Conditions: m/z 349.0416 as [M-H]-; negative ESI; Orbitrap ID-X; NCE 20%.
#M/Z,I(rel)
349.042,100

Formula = C16H15ClN2O3S
Precursor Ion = C16H14ClN2O3S-
